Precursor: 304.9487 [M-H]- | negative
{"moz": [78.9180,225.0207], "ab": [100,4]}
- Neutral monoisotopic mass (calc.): 305.9559
- Formula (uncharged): C13H8BrClN2
- Formula, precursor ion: C13H7BrClN2-
- Please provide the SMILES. c1(Cl)ccc2nc(-c3cccc(Br)c3)[nH]c2c1
- MS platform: Orbitrap ID-X
- CE: NCE 60%
